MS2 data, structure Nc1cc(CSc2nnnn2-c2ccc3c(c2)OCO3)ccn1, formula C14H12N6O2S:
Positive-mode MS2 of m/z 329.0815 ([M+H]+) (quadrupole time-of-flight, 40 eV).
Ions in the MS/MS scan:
Ion m/z	78.035	93.045	94.053	95.061	108.069	122.006	139.033	140.040
RelativeIntensity	2	4	54	25	4	3	100	63
Collision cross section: 183.5
